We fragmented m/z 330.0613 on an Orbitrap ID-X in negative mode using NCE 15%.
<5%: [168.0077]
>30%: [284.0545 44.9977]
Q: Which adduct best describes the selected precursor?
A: [M+HCOO]-
Q: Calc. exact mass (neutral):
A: 285.0629
Q: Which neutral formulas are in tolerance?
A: C10H12ClN5O3 (+0.8 ppm), C9H12N5O4P (+1.4 ppm), C15H11NO5 (-2.2 ppm), C10H20ClNO2S2 (+2.5 ppm); 18 CHNOPSFCl formulas within 5 ppm
Q: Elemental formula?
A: C10H12ClN5O3
Q: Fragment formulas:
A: 284.0545 C10H11ClN5O3-; 168.0077 C5H3ClN5-
Q: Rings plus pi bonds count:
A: 7
Q: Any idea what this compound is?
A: Cladribine
Q: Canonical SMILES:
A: c1nc2c(N)nc(Cl)nc2n1C1CC(O)C(CO)O1
